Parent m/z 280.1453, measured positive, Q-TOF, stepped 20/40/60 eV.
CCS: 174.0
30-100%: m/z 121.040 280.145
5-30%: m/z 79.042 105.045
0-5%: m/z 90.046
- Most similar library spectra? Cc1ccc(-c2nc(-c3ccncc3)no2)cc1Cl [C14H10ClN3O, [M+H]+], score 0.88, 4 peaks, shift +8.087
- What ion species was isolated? [M+H]+
- Molecular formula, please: C17H17N3O
- Give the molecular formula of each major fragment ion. 79.042 C5H5N+
- Top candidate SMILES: CC(C)Cc1ccccc1-c1nc(-c2ccncc2)no1
- Molecule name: 4-{5-[2-(2-methylpropyl)phenyl]-1,2,4-oxadiazol-3-yl}pyridine
